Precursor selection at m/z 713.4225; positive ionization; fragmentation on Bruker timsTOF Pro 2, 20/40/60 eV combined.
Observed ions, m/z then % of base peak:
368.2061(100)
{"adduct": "[2M+Na]+", "formula": "C18H27N5O2", "fragments": "368.2061 C18H27N5NaO2+"}
